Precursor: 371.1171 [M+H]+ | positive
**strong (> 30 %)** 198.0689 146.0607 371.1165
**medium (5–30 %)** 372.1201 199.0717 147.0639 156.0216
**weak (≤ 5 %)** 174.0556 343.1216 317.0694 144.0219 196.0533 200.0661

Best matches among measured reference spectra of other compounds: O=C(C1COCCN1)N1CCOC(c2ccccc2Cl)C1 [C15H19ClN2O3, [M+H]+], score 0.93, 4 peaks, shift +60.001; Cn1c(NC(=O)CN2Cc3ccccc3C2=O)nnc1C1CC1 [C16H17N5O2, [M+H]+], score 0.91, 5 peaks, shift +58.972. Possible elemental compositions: C18H18N4O3S (-0.4 ppm), C20H19ClN2O3 (+3.8 ppm), C19H19N2O4P (+4.3 ppm), C17H21Cl2FN4 (-7.9 ppm), C15H22N4O3S2 (-9.5 ppm); 125 CHNOPSFCl formulas within 10 ppm. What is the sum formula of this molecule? C20H19ClN2O3. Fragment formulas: 198.0689 C10H13ClNO+, 174.0556 C10H8NO2+, 156.0216 C7H7ClNO+, 146.0607 C9H8NO+. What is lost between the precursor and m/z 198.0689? C10H7NO2. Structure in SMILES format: CCC1CN(C(=O)Cc2ccc3c(c2)NC(=O)C3)c2cccc(Cl)c2O1. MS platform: Bruker timsTOF Pro 2. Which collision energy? 20 eV. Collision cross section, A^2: 192.6.
